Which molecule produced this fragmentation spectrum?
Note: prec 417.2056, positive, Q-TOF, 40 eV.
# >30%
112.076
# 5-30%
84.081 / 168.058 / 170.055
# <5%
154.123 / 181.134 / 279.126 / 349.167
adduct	[M+H]+
formula	C22H29ClN4O2
smiles	C1(C(=O)NC(C)C(c2ccccc2Cl)n2cccn2)CCN(C(=O)C(C)C)CC1
